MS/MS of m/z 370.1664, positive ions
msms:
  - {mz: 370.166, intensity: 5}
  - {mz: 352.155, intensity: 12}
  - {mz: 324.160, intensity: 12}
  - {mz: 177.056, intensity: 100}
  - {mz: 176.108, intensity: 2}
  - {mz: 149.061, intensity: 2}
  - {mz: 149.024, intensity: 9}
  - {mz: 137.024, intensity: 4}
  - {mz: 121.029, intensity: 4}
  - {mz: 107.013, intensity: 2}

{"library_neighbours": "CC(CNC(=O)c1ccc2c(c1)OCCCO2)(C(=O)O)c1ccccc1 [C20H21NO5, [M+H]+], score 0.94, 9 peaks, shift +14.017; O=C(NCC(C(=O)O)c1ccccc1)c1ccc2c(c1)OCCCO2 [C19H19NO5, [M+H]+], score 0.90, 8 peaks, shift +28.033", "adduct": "[M+H]+", "formula": "C21H23NO5", "precursor_ion": "C21H24NO5+", "fragments": "352.155 C21H22NO4+, 324.160 C20H22NO3+, 177.056 C10H9O3+, 149.024 C8H5O3+, 137.024 C7H5O3+", "smiles": "C1COc2ccc(C(=O)NCC(CC)(C(=O)O)c3ccccc3)cc2OC1", "instrument": "Bruker timsTOF Pro 2", "collision_energy": "stepped 20/40/60 eV", "ccs": "187.7"}
